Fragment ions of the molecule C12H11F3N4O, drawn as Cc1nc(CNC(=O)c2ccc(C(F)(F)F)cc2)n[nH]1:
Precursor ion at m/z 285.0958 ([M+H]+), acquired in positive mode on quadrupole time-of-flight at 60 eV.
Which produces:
(95.030, 9)
(125.021, 5)
(145.027, 100)
(173.027, 6)
Ion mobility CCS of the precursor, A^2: 166.6
